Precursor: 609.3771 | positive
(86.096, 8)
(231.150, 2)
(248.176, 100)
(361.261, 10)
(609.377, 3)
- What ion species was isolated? [M+H]+
- Mass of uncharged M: 608.3686
- Determine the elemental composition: C33H48N6O5
- Deduced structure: CCC(C)C(NC(=O)C(CC1CCCCC1)NC(=O)c1ccno1)C(=O)NCc1cccc(C(=O)N2CCC(CN)CC2)c1
- Instrument: Orbitrap ID-X
- CE: NCE 20
